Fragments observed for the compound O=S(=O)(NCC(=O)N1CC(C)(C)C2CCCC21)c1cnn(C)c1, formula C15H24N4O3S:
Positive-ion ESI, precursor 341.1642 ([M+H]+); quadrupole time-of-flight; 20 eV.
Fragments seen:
{"productMz": [123.1170,174.0340,203.0608,231.0556,259.1117,341.1649],
 "int": [2,8,3,9,100,45]}
Ion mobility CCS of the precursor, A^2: 181.8
